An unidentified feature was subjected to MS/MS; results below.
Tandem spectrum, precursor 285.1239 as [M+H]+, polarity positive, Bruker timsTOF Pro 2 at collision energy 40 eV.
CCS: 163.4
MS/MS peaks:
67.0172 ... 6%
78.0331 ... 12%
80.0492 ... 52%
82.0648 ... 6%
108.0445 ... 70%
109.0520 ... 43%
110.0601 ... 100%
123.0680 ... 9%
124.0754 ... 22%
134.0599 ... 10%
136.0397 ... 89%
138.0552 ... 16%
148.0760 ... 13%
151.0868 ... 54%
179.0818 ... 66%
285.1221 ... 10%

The [M+H]+ assignment implies a neutral mass of 285.1239 - 1.0073 = 284.1166 Da.
Formula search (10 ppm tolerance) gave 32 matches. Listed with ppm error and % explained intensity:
C9H16N8OS -0.5 ppm, 100%
C16H16N2O3 +1.9 ppm, 100%
C13H17FN2O4 -2.2 ppm, 100%
C11H17ClN6O +4.9 ppm, 100%
Coverage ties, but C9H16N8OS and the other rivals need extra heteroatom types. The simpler C16H16N2O3 is right (+1.9 ppm; RDBE 10).
Annotated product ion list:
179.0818 C9H11N2O2+, loss of C7H6O
151.0868 C8H11N2O+, loss of C8H6O2
136.0397 C7H6NO2+, loss of C9H11NO
110.0601 C6H8NO+, loss of C10H9NO2
108.0445 C6H6NO+, loss of C10H11NO2
Match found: C16H16N2O3 / Cn1ccc(C(=O)N2CCOc3ccccc3C2)cc1=O
